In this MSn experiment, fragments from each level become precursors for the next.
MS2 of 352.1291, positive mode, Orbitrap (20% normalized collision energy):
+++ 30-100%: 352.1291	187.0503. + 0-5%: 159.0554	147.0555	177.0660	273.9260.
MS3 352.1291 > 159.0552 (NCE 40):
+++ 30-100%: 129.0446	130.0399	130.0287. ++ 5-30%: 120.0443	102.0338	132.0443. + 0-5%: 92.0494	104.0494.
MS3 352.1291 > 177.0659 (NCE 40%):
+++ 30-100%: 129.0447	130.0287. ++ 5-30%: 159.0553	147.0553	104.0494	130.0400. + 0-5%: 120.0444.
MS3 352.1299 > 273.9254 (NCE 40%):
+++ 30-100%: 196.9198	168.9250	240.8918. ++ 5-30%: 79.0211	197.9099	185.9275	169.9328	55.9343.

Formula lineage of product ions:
C19H18N3O4+ -(C10H11NO3)-> C9H7N2O+
1. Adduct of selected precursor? [M+H]+
2. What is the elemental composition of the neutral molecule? C19H17N3O4
3. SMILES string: O=C(Cn1cnc2ccccc2c1=O)NC(Cc1ccccc1)C(=O)O
